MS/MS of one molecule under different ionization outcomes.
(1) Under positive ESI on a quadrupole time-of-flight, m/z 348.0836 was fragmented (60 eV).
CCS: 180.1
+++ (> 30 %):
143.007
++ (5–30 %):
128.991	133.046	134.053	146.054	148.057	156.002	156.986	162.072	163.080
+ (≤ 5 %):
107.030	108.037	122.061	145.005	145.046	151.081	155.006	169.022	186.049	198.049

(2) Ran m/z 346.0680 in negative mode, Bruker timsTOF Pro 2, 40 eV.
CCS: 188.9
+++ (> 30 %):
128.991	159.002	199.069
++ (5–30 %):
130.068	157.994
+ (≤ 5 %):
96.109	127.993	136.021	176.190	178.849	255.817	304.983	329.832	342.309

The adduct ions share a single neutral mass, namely 347.0763 from 348.0836 as [M+H]+, 347.0753 from 346.0680 as [M-H]-.
Formula	C15H19ClFNO3S
Fragments	from the [M-H]- precursor, 159.002 C7H5ClFO-, 157.994 C7H4ClFO-, 128.991 C6H3ClF-
Name	rac-N-[(2R,3S)-2-(4-chloro-3-fluorophenyl)oxolan-3-yl]-2-hydroxy-4-(methylsulfanyl)butanamide
Smiles	S(C)CCC(O)C(=O)NC1CCOC1c1ccc(Cl)c(F)c1
